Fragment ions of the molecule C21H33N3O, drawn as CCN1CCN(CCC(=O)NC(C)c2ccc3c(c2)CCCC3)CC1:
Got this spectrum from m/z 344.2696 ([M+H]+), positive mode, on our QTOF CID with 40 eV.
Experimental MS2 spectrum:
strong (>30%): 127.1234 159.1172 84.0809
medium (5-30%): 70.0653 117.0701 98.0839
weak (<5%): 131.0859 112.0997
Collision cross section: 196.3
